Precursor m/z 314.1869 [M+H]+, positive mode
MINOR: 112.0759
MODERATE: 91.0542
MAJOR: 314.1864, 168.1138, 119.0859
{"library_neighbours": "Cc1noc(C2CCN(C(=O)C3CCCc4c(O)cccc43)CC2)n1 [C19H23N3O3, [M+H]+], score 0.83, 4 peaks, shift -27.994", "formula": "C18H23N3O2", "fragments": "168.1138 C8H14N3O+; 119.0859 C9H11+; 91.0542 C7H7+", "diagnostic_ions": "91.0542 = benzyl/tropylium", "smiles": "CCC(C(=O)N1CCC(c2nc(C)no2)CC1)c1ccccc1", "instrument": "Bruker timsTOF Pro 2", "collision_energy": "20 eV", "ccs": "177.4"}
